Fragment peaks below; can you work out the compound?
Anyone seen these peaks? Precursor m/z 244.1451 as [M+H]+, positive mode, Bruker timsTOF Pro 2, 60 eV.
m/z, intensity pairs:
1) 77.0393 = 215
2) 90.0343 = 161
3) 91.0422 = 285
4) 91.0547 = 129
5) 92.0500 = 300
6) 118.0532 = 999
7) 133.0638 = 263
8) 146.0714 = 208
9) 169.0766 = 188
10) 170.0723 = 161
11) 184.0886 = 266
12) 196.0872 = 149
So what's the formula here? C14H17N3O
Can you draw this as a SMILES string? OC1(C2CC2)CCN(c2nc3ccccc3[nH]2)C1
